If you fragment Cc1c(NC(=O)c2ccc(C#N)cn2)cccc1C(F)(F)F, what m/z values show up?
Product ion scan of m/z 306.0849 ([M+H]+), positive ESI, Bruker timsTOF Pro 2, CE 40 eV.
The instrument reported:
dominant (above 30% of base peak): m/z 248.063	103.029
intermediate (5-30%): m/z 268.068	159.042
minor (below 5%): m/z 131.024	109.045	76.019
Ion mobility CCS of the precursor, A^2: 169.4
